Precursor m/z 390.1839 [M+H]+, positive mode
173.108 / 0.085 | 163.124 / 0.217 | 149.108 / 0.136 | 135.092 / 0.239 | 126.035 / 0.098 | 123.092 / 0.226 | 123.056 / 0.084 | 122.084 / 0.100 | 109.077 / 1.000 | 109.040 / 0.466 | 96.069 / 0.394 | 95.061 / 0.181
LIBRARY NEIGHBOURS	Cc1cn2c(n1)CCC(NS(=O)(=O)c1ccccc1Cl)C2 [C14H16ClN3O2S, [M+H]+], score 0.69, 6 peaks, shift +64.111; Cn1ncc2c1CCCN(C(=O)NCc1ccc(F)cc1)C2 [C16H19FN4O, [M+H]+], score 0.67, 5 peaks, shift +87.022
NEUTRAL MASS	389.1751
FORMULA	C20H24FN3O4
FRAGMENTS	135.092 C8H11N2+, 126.035 C6H5FNO+, 123.092 C7H11N2+, 123.056 C6H7N2O+, 122.084 C7H10N2+, 109.040 C5H5N2O+, 96.069 C5H8N2+, 95.061 C5H7N2+
SMILES	CC(Oc1ccc(NC(=O)c2cn(C)nc2C2CCCCC2)cc1F)C(=O)O
NAME	2-[4-(3-cyclohexyl-1-methyl-1H-pyrazole-4-amido)-2-fluorophenoxy]propanoic acid
INSTRUMENT	Bruker timsTOF Pro 2
COLLISION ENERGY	60 eV
